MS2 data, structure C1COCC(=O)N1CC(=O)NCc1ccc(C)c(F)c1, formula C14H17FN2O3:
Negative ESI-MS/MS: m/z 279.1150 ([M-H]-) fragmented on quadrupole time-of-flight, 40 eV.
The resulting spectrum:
minor [0-5%]: [166.065 176.071 221.118]
moderate [5-30%]: [82.030 [C4H4NO-] 100.041 [C4H6NO2-] 138.071 [C8H9FN-] 196.076]
major [30-100%]: [109.046 [C7H6F-]]
Ion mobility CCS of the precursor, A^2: 168.8
